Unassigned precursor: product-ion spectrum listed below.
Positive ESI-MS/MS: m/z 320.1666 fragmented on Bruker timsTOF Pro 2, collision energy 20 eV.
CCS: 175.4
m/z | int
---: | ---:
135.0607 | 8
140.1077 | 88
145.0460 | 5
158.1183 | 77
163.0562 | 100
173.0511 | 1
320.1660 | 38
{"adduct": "[M+H]+", "fragments": "163.0562 C10H8FO+, 158.1183 C8H16NO2+, 145.0460 C10H6F+, 140.1077 C8H14NO+, 135.0607 C9H8F+", "formula": "C18H22FNO3", "smiles": "O=C(O)CCC1CCCCN1C(=O)C1CC1c1ccc(F)cc1"}
